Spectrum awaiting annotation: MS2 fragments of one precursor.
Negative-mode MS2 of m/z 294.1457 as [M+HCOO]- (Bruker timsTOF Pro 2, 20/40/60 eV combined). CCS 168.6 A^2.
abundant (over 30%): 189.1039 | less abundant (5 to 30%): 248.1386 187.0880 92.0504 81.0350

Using [M+HCOO]-, the arithmetic 294.1457 - 44.9982 gives 249.1475 Da for M.
Accurate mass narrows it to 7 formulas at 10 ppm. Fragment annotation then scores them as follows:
C13H19N3O2 -0.9 ppm, 100%
C8H20ClN7 +2.5 ppm, 94%
C11H24NO3P -7.6 ppm, 90%
C9H15N9 +9.9 ppm, 100%
Both C13H19N3O2 and C9H15N9 account for the product ions equally. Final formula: C13H19N3O2 (-0.9 ppm, RDBE 6).
Major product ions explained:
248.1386 C13H18N3O2-, loss of formic acid from the adduct (CH2O2)
189.1039 C11H13N2O-, loss of C3H7NO3
187.0880 C11H11N2O-, loss of C3H9NO3
92.0504 C6H6N-, loss of C8H14N2O4
81.0350 C5H5O-, loss of C9H15N3O3
Compound: 2-[3-hydroxy-1-(2-methylpyridin-4-yl)piperidin-3-yl]acetamide. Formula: C13H19N3O2. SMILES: Cc1cc(N2CCCC(O)(CC(N)=O)C2)ccn1.
